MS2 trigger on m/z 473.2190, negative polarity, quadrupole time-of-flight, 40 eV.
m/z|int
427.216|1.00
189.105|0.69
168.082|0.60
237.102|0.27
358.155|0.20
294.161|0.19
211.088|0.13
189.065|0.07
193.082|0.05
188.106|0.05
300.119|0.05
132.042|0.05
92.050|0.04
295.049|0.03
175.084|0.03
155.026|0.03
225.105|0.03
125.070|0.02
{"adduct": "[M+HCOO]-", "formula": "C26H28N4O2", "groups": "amide; tertiary amine; benzene ring; pyridine; piperazine", "smiles": "c1ccccc1-c1ccc(C(=O)N2CCN(CC(=O)NCc3ccccc3)CC2)c(C)n1"}
